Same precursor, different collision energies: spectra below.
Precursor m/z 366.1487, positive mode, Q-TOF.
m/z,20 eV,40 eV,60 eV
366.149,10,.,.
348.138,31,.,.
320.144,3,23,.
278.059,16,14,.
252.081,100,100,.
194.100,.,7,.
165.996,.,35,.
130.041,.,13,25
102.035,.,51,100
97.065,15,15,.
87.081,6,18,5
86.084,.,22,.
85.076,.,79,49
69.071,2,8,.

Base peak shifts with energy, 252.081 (C11H14N3O2S+) first, then 102.035 (C7H4N+) at the top of the ramp.
Adduct	[M+H]+
Fragments	348.138 C17H22N3O3S+, 320.144 C16H22N3O2S+, 278.059 C12H12N3O3S+, 252.081 C11H14N3O2S+, 165.996 C7H4NO2S+, 102.035 C7H4N+, 97.065 C6H9O+, 87.081 C5H11O+
Formula	C17H23N3O4S
Smiles	CCCC(C)(O)C(=O)N1CCN(S(=O)(=O)c2ccc(C#N)cc2)CC1
